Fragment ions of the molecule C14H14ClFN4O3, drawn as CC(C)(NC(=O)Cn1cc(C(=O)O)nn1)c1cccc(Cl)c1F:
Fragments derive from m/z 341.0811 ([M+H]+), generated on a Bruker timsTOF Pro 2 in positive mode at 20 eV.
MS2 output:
Major, above 30% of base peak	97.040; 125.035; 171.038 [C9H9ClF+]; 323.071 [C14H13ClFN4O2+]; 341.082 [C14H15ClFN4O3+]
Moderate, 5-30%	143.006; 153.042
Minor, below 5%	116.035
CCS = 175.1
